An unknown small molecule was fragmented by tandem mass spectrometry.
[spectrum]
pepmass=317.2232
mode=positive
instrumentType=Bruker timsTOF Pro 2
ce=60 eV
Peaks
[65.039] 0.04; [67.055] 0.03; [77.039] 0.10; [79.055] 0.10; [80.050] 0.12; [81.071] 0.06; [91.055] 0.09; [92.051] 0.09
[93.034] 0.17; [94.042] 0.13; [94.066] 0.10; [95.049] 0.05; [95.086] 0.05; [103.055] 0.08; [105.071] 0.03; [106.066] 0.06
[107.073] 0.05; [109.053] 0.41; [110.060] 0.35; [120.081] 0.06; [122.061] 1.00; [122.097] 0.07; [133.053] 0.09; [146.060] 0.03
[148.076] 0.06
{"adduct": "[M+H]+", "formula": "C19H28N2O2", "groups": "phenol; aniline nitrogen; nitrile; benzene ring", "smiles": "CC(C)CN(CCCC1(C#N)CCOCC1)c1cccc(O)c1"}
